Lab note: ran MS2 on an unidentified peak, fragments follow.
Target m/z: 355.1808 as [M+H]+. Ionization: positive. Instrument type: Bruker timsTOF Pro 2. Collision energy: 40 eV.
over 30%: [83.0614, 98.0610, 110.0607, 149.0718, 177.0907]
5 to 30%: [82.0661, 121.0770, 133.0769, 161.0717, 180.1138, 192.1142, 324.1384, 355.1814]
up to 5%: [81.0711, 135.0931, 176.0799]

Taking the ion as [M+H]+, the neutral mass is 355.1808 - 1.0073 = 354.1735 Da.
Accurate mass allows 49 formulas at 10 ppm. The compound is C16H26N4O3S (+2.7 ppm, 6 rings plus double bonds).
Annotated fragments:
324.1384 C15H22N3O3S+, loss of methylamine (CH5N)
192.1142 C10H14N3O+, loss of C6H13NO2S
180.1138 C9H14N3O+, loss of C7H13NO2S
161.0717 C9H9N2O+, loss of C7H18N2O2S
149.0718 C8H9N2O+, loss of C8H18N2O2S
121.0770 C7H9N2+, loss of C9H18N2O3S
110.0607 C6H8NO+, loss of C10H19N3O2S
98.0610 C5H8NO+, loss of C11H19N3O2S
83.0614 C4H7N2+, loss of C12H20N2O3S
Structural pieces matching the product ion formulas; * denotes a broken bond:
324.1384 *C(=O)CC(CNS(=O)(=O)CC1CCCC1)C(*)c1nccn1C
192.1142 *CC1CC(=O)N(C)C1c1nccn1C
180.1138 *C1CC(=O)N(C)C1c1nccn1C
110.0607 *CC1CC(=O)N(C)C1*
Assigned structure CN1C(=O)CC(CNS(=O)(=O)CC2CCCC2)C1c1nccn1C; molecular formula C16H26N4O3S.
